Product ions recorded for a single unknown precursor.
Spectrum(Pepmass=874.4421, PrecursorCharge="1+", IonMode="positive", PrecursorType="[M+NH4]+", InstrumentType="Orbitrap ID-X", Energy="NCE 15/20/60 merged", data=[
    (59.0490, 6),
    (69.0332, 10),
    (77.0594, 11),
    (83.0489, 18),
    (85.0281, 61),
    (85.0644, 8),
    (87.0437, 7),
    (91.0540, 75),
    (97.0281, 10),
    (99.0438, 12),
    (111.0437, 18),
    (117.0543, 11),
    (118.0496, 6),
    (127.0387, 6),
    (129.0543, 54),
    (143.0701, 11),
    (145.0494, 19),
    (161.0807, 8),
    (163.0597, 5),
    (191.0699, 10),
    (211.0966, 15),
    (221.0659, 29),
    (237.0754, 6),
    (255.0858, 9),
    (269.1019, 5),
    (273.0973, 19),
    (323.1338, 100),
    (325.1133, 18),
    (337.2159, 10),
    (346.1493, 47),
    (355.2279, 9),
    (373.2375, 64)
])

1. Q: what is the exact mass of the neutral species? 856.4093
2. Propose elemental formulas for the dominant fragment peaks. 373.2375 C23H33O4+, 323.1338 C13H23O9+, 91.0540 C7H7+
3. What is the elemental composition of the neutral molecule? C42H64O18
4. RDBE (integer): 11
5. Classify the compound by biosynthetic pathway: Terpenoids > Steroids
6. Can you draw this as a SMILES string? C=C1C(C2=CC(=O)OC2)CCC2(O)C1CC1C2CCC2CC(OC3OC(C)C(OC4OC(COC5OC(CO)C(O)C(O)C5O)C(O)C(O)C4O)C(OC)C3O)CCC21C
7. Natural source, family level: Apocynaceae
